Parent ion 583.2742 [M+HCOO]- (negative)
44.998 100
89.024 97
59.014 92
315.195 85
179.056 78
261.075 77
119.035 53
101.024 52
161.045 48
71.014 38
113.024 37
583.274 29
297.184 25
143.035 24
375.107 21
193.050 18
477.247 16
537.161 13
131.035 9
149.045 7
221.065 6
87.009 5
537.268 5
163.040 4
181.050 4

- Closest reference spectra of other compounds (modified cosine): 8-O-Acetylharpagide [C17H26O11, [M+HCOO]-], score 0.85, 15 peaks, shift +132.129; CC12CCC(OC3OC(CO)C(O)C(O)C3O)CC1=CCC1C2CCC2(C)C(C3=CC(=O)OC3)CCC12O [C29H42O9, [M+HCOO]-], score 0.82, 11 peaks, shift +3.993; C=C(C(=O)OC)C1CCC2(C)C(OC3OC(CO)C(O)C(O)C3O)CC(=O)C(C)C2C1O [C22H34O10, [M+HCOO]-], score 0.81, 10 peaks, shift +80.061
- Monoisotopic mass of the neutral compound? 538.2778
- Formula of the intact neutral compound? C28H42O10
- Compound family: Terpene glycosides
- SMILES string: O1C(CO)C(O)C(O)C(O)C1OCC1=CC2C(O)C(C)CC2(OC(C)=O)C(=O)C(C)=CC2C(CC1)C2(C)C
- Instrument: Orbitrap ID-X
- CE: 20% (normalized)
